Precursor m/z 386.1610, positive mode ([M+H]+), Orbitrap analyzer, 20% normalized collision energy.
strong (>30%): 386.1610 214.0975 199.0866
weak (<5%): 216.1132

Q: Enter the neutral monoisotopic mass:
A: 385.1539
Q: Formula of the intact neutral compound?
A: C22H19N5O2
Q: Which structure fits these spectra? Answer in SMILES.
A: O=C(NCCn1nc(-c2ccccc2)ccc1=O)c1cc(-c2ccccc2)n[nH]1
